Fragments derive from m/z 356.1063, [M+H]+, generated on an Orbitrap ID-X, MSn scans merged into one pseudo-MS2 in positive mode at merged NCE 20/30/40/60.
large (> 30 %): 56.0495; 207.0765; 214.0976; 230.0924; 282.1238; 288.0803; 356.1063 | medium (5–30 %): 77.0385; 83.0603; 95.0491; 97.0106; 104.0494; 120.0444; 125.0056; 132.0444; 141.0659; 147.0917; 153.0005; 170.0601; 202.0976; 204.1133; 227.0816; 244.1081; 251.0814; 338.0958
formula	C18H17N3O3S
smiles	Cc1c(N2C(=O)CSC2c2ccco2)c(=O)n(-c2ccccc2)n1C
name	3-(1,5-dimethyl-3-oxo-2-phenyl-2,3-dihydro-1H-pyrazol-4-yl)-2-(2-furyl)-1,3-thiazolidin-4-one
